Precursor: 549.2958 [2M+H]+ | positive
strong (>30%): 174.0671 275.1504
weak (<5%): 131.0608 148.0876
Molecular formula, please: C14H18N4O2. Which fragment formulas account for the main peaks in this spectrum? 275.1504 C14H19N4O2+; 174.0671 C9H8N3O+. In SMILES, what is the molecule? O=C(NCc1ccn2ccnc2c1)NC1CCCOC1. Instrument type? Bruker timsTOF Pro 2. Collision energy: stepped 20/40/60 eV. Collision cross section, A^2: 222.6.
